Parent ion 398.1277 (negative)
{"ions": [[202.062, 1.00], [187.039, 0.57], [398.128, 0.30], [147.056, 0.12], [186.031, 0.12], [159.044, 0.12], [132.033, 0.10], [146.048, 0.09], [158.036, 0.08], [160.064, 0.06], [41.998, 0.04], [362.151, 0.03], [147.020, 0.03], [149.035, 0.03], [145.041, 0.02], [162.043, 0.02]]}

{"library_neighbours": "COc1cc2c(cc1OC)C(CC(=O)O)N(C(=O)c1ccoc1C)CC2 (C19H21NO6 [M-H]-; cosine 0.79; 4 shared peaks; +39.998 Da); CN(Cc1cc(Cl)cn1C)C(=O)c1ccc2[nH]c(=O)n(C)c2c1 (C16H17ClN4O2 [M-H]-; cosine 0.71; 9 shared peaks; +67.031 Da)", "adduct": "[M-H]-", "candidate_formulas": "C21H22ClN3O3 (0.0 ppm), C14H27ClF4NO3P (-0.9 ppm), C11H19F6N5O4 (+2.1 ppm), C22H17F4N3 (-2.2 ppm), C13H25F4NO6S (+2.8 ppm); 64 CHNOPSFCl formulas within 5 ppm", "formula": "C21H22ClN3O3", "fragments": "202.062 C10H8N3O2-, 187.039 C9H5N3O2-, 147.056 C8H7N2O-", "diagnostic_ions": "41.998 = cyanate", "rdbe": "12", "groups": "amide; benzene ring; imidazole; aryl chloride", "smiles": "c1ccc(C2(CNC(=O)c3ccc4[nH]c(=O)n(C)c4c3)CCOCC2)c(Cl)c1", "name": "N-{[4-(2-chlorophenyl)oxan-4-yl]methyl}-3-methyl-2-oxo-2,3-dihydro-1H-1,3-benzodiazole-5-carboxamide", "instrument": "Orbitrap ID-X, MSn scans merged into one pseudo-MS2", "collision_energy": "merged NCE 20/40/45/60"}
